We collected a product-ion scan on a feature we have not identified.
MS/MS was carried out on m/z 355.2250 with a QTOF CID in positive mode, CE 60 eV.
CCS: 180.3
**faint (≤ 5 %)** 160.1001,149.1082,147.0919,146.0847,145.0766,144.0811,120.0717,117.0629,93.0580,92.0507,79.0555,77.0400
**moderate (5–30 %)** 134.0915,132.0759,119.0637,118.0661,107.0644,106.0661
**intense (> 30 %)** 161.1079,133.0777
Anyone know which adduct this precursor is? [M+H]+. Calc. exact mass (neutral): 354.2168. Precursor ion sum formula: C19H27N6O+. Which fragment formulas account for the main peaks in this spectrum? 161.1079 C10H13N2+; 160.1001 C10H12N2+; 133.0777 C8H9N2+; 118.0661 C8H8N+; 106.0661 C7H8N+. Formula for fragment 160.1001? C10H12N2+. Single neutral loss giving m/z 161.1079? C9H14N4O. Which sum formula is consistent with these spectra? C19H26N6O. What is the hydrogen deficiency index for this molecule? 10. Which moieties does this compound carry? amide, secondary amine, aniline nitrogen, pyridine, pyrrolidine, pyrazole. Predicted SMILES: NC(=O)c1cnn2c1CC(CNCc1ccc(N3CCCC3)nc1)CC2.
